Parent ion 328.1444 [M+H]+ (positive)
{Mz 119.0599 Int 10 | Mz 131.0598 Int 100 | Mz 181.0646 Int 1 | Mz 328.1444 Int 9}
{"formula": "C21H17N3O", "smiles": "O=C(NCc1cnn2ccccc12)c1ccc(-c2ccccc2)cc1", "instrument": "Orbitrap ID-X", "collision_energy": "20% (normalized)"}
